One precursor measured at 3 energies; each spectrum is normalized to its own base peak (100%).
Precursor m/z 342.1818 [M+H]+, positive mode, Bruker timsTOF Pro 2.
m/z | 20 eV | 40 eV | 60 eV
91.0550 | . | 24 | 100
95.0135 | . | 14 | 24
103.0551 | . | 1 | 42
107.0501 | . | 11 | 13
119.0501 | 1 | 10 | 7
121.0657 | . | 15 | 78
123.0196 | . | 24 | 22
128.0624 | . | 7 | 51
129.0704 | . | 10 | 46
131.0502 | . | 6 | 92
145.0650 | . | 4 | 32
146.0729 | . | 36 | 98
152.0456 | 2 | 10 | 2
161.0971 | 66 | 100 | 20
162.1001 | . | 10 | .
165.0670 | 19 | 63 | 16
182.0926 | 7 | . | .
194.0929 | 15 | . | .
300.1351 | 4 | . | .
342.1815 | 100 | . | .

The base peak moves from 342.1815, C19H24N3O3+, at the lowest energy to 91.0550, C7H7+, at the highest.
Note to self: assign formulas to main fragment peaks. 194.0929 C9H12N3O2+; 165.0670 C8H9N2O2+; 161.0971 C11H13O+; 146.0729 C8H8N3+; 145.0650 C10H9O+; 131.0502 C9H7O+; 129.0704 C10H9+; 128.0624 C10H8+. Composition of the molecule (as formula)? C19H23N3O3. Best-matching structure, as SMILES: CCCn1nc(C(=O)N2CCCC2c2cccc(OC)c2)ccc1=O.
